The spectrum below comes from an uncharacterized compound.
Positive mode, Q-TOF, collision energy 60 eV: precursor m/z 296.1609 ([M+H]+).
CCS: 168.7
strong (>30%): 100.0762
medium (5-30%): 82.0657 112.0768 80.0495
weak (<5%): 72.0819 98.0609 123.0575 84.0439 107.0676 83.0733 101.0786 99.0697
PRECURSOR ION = C14H22N3O4+
FRAGMENTS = 112.0768 C6H10NO+; 100.0762 C5H10NO+; 82.0657 C5H8N+
DIAGNOSTIC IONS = 100.0762 = methylene-morpholinium
FORMULA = C14H21N3O4
RDBE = 6
SMILES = c1(C)noc(C2C(C)OCCN2C(=O)COCC2CC2)n1
NAME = 2-(cyclopropylmethoxy)-1-[(2R,3S)-2-methyl-3-(3-methyl-1,2,4-oxadiazol-5-yl)morpholin-4-yl]ethan-1-one
